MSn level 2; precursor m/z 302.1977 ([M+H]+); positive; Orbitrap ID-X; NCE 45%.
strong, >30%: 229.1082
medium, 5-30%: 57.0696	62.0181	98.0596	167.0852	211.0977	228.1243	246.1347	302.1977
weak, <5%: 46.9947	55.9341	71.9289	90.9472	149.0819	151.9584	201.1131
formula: C16H23N5O
smiles: Cn1c(N2CCC(C(=O)NC(C)(C)C)C2)nc2cccnc21
